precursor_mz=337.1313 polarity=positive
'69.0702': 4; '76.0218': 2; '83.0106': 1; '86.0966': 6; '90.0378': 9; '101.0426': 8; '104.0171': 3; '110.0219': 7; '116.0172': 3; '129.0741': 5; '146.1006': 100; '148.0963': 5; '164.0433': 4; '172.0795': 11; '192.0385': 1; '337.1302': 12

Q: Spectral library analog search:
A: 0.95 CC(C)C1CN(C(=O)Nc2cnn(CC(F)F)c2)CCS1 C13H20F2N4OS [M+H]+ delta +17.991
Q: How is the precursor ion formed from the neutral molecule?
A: [M+H]+
Q: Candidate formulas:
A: C11H24F3N2O2PS (-2.4 ppm), C13H19F3N4OS (+2.5 ppm), C15H22F2O4S (+9.9 ppm); 65 CHNOPSFCl formulas within 10 ppm
Q: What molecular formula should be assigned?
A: C13H19F3N4OS
Q: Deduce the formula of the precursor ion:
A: C13H20F3N4OS+
Q: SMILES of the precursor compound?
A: CC(C)C1CN(C(=O)Nc2cnn(CC(F)(F)F)c2)CCS1
Q: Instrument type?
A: Bruker timsTOF Pro 2
Q: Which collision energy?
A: stepped 20/40/60 eV
Q: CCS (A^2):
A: 177.8
